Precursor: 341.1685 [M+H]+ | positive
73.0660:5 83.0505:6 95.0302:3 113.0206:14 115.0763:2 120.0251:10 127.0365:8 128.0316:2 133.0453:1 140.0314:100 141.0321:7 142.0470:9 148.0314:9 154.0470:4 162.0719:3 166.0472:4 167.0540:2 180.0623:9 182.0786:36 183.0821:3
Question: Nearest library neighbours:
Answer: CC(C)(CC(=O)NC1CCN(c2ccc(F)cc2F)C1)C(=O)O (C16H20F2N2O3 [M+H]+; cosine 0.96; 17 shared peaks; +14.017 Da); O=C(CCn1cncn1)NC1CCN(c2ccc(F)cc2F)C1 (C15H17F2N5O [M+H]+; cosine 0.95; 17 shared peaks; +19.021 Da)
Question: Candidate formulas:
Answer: C10H22F2N8OS (+2.0 ppm), C17H22F2N2O3 (+4.0 ppm), C15H24F4N2S (+4.7 ppm), C12H23ClF2N6O (+6.6 ppm), C22H22F2O (-7.8 ppm); 47 CHNOPSFCl formulas within 10 ppm
Question: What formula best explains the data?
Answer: C17H22F2N2O3
Question: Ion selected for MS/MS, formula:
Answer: C17H23F2N2O3+
Question: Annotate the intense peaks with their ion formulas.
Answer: 182.0786 C10H10F2N+, 140.0314 C7H4F2N+, 113.0206 C6H3F2+
Question: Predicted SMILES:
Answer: Fc1cc(F)ccc1N1CCC(NC(=O)CC(C)(C)CC(=O)O)C1
Question: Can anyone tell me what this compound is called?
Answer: 4-{[1-(2,4-difluorophenyl)pyrrolidin-3-yl]carbamoyl}-3,3-dimethylbutanoic acid
Question: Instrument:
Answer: Bruker timsTOF Pro 2
Question: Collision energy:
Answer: 60 eV
Question: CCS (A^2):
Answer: 177.0
